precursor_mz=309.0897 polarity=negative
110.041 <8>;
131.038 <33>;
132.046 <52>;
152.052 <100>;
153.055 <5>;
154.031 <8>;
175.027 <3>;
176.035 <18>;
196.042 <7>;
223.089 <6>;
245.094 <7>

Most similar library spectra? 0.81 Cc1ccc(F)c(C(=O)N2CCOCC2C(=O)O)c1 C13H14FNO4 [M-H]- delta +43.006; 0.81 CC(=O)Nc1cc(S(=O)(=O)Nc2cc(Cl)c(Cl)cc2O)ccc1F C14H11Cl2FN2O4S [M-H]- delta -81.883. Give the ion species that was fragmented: [M-H]-. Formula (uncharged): C14H15FN2O5. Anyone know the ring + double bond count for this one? 8. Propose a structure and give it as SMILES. CC(=O)Nc1cc(C(=O)N2CCOCC2C(=O)O)ccc1F. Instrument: Bruker timsTOF Pro 2. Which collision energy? 40 eV. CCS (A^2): 166.9.
